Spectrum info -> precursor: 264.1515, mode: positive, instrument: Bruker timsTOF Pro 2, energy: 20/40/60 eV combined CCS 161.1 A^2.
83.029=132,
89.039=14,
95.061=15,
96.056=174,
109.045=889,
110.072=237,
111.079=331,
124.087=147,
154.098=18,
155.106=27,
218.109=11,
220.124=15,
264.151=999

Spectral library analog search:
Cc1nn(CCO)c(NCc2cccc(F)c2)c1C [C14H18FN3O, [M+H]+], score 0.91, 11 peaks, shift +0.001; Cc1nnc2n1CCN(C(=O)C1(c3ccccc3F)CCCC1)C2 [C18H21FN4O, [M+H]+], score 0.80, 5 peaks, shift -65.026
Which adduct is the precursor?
[M+H]+
Write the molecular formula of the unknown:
C14H18FN3O
Can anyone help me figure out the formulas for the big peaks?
124.087 C6H10N3+, 110.072 C5H8N3+, 109.045 C7H6F+
Do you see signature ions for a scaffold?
109.045 = fluorobenzyl
Predicted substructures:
alcohol, benzene ring, pyrazole, aryl fluoride
SMILES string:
Cc1nn(CCO)c(NCc2ccc(F)cc2)c1C
Assigned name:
2-(5-{[(4-fluorophenyl)methyl]amino}-3,4-dimethyl-1H-pyrazol-1-yl)ethan-1-ol
